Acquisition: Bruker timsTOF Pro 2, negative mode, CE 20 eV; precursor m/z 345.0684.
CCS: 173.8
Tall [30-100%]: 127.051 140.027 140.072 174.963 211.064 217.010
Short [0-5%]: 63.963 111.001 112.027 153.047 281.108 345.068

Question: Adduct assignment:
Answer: [M-H]-
Question: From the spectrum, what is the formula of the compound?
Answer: C14H19ClN2O4S
Question: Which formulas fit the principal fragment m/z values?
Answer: 217.010 C9H10ClO2S-; 174.963 C6H4ClO2S-; 127.051 C5H7N2O2-
Question: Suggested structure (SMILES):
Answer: CNC(=O)C(C)NC(=O)C(C)(C)S(=O)(=O)c1ccc(Cl)cc1
Question: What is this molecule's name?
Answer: 2-(4-chlorobenzenesulfonyl)-2-methyl-N-[(1R)-1-(methylcarbamoyl)ethyl]propanamide
